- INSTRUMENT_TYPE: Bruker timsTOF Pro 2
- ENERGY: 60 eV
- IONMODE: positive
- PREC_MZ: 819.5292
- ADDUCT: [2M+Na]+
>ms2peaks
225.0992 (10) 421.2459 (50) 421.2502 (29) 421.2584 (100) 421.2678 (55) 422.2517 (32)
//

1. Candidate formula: C23H34N4O2
2. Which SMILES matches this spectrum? CC(=O)N1CCN(C(=O)NCCN2c3ccccc3CC2C)CC12CCCCC2
3. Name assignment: 1-acetyl-N-[2-(2-methyl-2,3-dihydro-1H-indol-1-yl)ethyl]-1,4-diazaspiro[5.5]undecane-4-carboxamide
